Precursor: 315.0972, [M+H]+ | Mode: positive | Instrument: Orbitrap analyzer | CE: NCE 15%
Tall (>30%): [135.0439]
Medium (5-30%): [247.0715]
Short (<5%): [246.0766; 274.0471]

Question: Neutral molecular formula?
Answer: C16H14N2O5
Question: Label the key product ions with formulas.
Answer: 247.0715 C12H11N2O4+; 135.0439 C8H7O2+
Question: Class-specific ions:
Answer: 135.0439 = methylenedioxybenzyl or methoxybenzoyl
Question: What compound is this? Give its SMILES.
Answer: COc1ccccc1C(=O)NN1C(=O)C2C3C=CC(O3)C2C1=O
